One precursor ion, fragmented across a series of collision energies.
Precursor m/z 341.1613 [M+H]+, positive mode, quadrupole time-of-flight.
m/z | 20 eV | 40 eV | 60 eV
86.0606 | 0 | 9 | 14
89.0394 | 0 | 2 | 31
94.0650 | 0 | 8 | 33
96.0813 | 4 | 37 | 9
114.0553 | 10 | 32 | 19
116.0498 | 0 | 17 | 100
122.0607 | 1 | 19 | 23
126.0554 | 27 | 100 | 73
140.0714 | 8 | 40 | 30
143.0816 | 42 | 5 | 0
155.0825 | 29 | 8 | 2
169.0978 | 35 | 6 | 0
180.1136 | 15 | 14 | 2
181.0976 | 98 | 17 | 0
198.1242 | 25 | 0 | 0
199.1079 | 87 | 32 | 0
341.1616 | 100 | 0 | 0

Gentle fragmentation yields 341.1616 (C18H21N4O3+) as the main ion, while stronger fragmentation makes 116.0498 (C8H6N+) the main ion.
{"fragments": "198.1242 C9H16N3O2+; 181.0976 C9H13N2O2+; 180.1136 C9H14N3O+; 169.0978 C8H13N2O2+; 155.0825 C7H11N2O2+; 143.0816 C6H11N2O2+; 140.0714 C7H10NO2+; 126.0554 C6H8NO2+", "formula": "C18H20N4O3", "smiles": "CNC(=O)C1CC(=O)N(C2CN(C(=O)Cc3cccc(C#N)c3)C2)C1"}
